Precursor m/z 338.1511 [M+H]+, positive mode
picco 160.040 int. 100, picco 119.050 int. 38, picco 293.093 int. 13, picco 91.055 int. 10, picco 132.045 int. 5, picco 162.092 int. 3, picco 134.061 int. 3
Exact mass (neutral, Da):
337.1426
Formula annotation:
C19H19N3O3
List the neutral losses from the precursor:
C2H7N (dimethylamine or ethylamine) to 293.093
Please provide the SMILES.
CCNC(=O)c1cccc(CNC(=O)c2ccc3c(c2)CC(=O)N3)c1
Instrument:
Bruker timsTOF Pro 2
Collision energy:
40 eV
Collision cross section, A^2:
191.2
